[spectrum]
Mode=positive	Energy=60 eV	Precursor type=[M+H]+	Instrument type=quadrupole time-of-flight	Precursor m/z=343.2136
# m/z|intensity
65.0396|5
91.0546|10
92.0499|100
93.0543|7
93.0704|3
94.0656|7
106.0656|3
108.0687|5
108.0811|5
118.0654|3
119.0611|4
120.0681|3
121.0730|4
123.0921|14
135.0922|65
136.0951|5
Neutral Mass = 342.2056
Precursor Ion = C19H27N4O2+
Fragments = 135.0922 C8H11N2+, 123.0921 C7H11N2+, 92.0499 C6H6N+
Formula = C19H26N4O2
Rdbe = 9
Groups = aniline nitrogen; urea; pyridine; pyrrolidine; furan
Smiles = CCc1ccc(C2CCCN2C(=O)NCc2cccnc2N(C)C)o1
